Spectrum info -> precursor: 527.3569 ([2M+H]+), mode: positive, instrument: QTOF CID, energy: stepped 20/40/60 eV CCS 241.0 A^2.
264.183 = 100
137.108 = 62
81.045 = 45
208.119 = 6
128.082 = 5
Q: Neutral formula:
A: C13H21N5O
Q: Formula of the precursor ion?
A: C26H43N10O2+
Q: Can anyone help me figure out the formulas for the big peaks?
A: 264.183 C13H22N5O+; 137.108 C8H13N2+; 81.045 C4H5N2+
Q: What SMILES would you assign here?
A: C(C)Cc1nnc(NCc2cnn(C(C)(C)C)c2)o1
Q: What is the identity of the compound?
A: N-[(1-tert-butyl-1H-pyrazol-4-yl)methyl]-5-propyl-1,3,4-oxadiazol-2-amine
